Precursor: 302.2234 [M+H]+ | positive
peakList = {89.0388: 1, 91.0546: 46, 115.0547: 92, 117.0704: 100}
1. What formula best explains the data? C18H27N3O
2. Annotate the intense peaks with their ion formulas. 117.0704 C9H9+, 115.0547 C9H7+, 91.0546 C7H7+
3. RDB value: 7
4. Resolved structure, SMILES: CC(CNC(=O)C1(c2ccccc2)CC1)N1CCN(C)CC1
5. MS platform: Bruker timsTOF Pro 2
6. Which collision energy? 60 eV
7. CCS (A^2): 176.3
